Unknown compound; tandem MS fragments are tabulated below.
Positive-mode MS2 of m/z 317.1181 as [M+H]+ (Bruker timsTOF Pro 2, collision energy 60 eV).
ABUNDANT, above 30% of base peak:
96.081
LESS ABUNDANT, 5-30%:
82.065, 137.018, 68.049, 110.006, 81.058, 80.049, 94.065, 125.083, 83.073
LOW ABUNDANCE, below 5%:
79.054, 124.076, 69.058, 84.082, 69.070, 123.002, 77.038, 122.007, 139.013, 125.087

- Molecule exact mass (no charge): 316.1106
- Formula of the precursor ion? C14H17N6OS+
- Deduce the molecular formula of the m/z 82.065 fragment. C5H8N+
- What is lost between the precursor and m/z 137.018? C8H12N4O
- Which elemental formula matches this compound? C14H16N6OS
- functional_groups: amide, tertiary amine, nitrile, pyrrolidine, thiophene
- What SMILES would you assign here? N#Cc1ccsc1NC(=O)CN1CCCC1Cn1cncn1
